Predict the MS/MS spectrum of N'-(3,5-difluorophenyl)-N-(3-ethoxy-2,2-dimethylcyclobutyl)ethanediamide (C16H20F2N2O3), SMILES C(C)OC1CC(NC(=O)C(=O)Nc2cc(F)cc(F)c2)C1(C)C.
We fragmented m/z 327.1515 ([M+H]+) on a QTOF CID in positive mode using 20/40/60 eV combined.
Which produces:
{"mz": 77.039, "i": 10} (C6H5+)
{"mz": 79.054, "i": 34} (C6H7+)
{"mz": 80.050, "i": 8} (C5H6N+)
{"mz": 81.070, "i": 100} (C6H9+)
{"mz": 96.081, "i": 16} (C6H10N+)
{"mz": 98.097, "i": 28} (C6H12N+)
{"mz": 101.020, "i": 6}
{"mz": 106.065, "i": 8} (C7H8N+)
{"mz": 113.021, "i": 7} (C6H3F2+)
{"mz": 124.076, "i": 48} (C7H10NO+)
{"mz": 128.031, "i": 22} (C6H4F2N+)
{"mz": 130.047, "i": 14} (C6H6F2N+)
{"mz": 156.026, "i": 12} (C7H4F2NO+)
{"mz": 281.110, "i": 39} (C14H15F2N2O2+)
